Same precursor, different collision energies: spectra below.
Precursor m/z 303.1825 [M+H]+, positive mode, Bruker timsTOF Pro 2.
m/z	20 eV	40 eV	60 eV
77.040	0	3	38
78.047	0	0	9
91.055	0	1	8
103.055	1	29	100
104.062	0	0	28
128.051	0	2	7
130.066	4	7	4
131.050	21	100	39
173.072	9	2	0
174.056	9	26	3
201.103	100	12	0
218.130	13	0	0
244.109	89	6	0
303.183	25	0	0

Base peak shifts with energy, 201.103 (C12H13N2O+) first, then 103.055 (C8H7+) at the top of the ramp.
Q: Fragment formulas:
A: 244.109 C13H14N3O2+; 218.130 C12H16N3O+; 201.103 C12H13N2O+; 131.050 C9H7O+; 103.055 C8H7+; 77.040 C6H5+
Q: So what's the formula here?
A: C16H22N4O2
Q: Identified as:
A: 1-{2-[4-(3-ethyl-1,2,4-oxadiazol-5-yl)phenyl]ethyl}-3-(propan-2-yl)urea
Q: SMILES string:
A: CCc1noc(-c2ccc(CCNC(=O)NC(C)C)cc2)n1
